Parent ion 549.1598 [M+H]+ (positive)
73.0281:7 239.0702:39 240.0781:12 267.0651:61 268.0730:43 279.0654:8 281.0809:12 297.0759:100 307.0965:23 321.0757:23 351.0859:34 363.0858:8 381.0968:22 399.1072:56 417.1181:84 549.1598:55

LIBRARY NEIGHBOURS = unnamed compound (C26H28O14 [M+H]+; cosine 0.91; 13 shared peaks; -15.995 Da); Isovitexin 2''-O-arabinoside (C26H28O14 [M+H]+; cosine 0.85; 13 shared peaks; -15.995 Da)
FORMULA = C26H28O13
PRECURSOR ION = C26H29O13+
NP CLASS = Shikimates and Phenylpropanoids > Isoflavonoids > Isoflavones
SMILES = O=c1c(-c2ccc(O)cc2)coc2c(C3OC(COC4OCC(O)C(O)C4O)C(O)C(O)C3O)c(O)ccc12
NAME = Puerarin 6''-O-xyloside
MAIN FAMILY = Fabaceae
INSTRUMENT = Orbitrap ID-X, MSn scans merged into one pseudo-MS2
COLLISION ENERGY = stepped or merged NCE 20/30/40/60
